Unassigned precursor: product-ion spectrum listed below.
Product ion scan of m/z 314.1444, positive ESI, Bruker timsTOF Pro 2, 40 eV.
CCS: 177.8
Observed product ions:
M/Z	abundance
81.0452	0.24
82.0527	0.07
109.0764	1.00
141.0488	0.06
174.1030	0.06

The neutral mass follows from [M+H]+ as 314.1444 - 1.0073 = 313.1371 Da.
formula_candidates=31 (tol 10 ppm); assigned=C16H19N5S; error=+3.2 ppm; rdbe=10
Fragment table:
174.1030 C10H12N3+, loss of C6H8N2S
141.0488 C6H9N2S+, loss of C10H11N3
109.0764 C6H9N2+, loss of C10H11N3S
82.0527 C4H6N2+, loss of C12H14N3S
81.0452 C4H5N2+, loss of C12H15N3S
Explained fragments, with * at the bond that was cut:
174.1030 *c1nnc(-c2ccc(CC)cc2)[nH]1
141.0488 *SCc1nccn1CC
109.0764 *Cc1nccn1CC
Record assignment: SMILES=CCc1ccc(-c2nnc(SCc3nccn3CC)[nH]2)cc1; formula=C16H19N5S
